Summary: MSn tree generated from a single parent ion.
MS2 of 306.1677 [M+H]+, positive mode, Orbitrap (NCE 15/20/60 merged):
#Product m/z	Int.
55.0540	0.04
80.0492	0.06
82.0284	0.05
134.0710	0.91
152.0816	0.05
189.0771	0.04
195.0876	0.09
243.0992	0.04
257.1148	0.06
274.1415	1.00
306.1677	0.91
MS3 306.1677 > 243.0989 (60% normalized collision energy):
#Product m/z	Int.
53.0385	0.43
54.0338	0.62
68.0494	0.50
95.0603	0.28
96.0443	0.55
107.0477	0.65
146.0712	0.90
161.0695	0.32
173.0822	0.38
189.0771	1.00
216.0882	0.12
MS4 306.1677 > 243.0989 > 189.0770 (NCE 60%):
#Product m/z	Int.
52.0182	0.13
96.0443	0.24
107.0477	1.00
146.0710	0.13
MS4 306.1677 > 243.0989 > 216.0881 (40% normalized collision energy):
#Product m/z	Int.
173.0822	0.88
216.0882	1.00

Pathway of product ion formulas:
C13H20N7O2+ -(C2H9NO)-> C11H11N6O+ -(C2H2N2)-> C9H9N4O+
C13H20N7O2+ -(C2H9NO)-> C11H11N6O+ -(CHN)-> C10H10N5O+
Question: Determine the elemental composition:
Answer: C13H19N7O2
Question: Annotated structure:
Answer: C1CC(NC(=O)Nc2cnn(C)c2)Cn2nc(COC)nc21
